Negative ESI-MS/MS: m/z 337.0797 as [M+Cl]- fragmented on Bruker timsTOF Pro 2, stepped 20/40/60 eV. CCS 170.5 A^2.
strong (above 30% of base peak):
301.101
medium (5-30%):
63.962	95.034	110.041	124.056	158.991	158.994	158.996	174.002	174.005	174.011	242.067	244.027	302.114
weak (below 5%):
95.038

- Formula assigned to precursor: C13H19ClFN2O3S-
- MS2 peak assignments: 301.101 C13H18FN2O3S-; 242.067 C11H13FNO2S-; 174.005 C6H5FNO2S-; 158.994 C6H4FO2S-; 63.962 O2S-
- Which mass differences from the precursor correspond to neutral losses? ClH (hydrogen chloride) to 301.101
- Formula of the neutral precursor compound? C13H19FN2O3S
- Structural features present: amide; sulfonamide; benzene ring; aryl fluoride
- Compound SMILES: CNC(=O)C(CC(C)C)NS(=O)(=O)c1ccc(F)cc1
